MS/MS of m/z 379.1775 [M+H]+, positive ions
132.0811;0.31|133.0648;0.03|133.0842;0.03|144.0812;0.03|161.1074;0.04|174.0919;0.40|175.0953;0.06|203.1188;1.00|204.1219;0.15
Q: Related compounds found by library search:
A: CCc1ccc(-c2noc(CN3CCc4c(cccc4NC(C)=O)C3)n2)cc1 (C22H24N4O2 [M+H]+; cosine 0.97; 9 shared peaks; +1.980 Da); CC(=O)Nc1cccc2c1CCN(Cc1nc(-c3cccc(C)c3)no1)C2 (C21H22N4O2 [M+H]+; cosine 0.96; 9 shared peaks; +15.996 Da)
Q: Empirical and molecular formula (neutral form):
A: C21H22N4O3
Q: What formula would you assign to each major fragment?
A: 203.1188 C12H15N2O+; 174.0919 C11H12NO+; 161.1074 C10H13N2+; 144.0812 C10H10N+; 132.0811 C9H10N+
Q: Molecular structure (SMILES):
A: COc1ccccc1-c1nnc(CN2CCc3c(cccc3NC(C)=O)C2)o1
Q: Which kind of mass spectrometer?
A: Bruker timsTOF Pro 2
Q: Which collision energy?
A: 40 eV
Q: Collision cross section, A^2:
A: 176.5
